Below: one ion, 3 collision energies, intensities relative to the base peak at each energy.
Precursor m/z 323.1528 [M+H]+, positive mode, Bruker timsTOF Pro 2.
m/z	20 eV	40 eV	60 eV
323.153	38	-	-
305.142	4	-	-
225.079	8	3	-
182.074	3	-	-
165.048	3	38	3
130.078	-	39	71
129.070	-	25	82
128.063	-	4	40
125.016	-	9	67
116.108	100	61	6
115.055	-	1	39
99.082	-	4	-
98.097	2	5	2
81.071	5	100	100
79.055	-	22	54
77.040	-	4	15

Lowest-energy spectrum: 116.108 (C6H14NO+) on top. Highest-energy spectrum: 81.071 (C6H9+) on top.
FRAGMENTS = 165.048 C10H10Cl+, 130.078 C10H10+, 129.070 C10H9+, 128.063 C10H8+, 125.016 C7H6Cl+, 116.108 C6H14NO+, 115.055 C9H7+, 81.071 C6H9+
FORMULA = C17H23ClN2O2
SMILES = c1(C2CC(NC(=O)NC3CCC(CO)C3)C2)cccc(Cl)c1
